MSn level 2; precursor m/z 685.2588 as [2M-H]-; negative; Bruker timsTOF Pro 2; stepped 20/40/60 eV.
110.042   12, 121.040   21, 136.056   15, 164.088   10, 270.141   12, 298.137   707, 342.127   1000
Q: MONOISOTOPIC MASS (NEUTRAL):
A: 343.1332
Q: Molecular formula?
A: C18H18FN3O3
Q: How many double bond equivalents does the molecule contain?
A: 11
Q: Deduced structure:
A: O=C(O)c1ccc(C(=O)N2CCC(Nc3ccc(F)cc3)CC2)nc1
